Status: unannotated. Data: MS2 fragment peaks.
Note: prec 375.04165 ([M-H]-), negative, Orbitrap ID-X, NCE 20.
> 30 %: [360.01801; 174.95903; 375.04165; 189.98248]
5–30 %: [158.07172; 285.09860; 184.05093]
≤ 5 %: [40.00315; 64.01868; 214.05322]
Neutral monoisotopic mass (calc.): 376.0494
Can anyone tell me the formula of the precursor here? C17H13Cl2N4O2-
Assigned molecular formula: C17H14Cl2N4O2
In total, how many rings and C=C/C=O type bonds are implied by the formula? 12
Which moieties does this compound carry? amide; methoxy; benzene ring; pyridine; pyrazole; aryl chloride
Annotation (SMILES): COc1c(Cl)cc(NC(=O)c2cnn(-c3ccccn3)c2C)cc1Cl
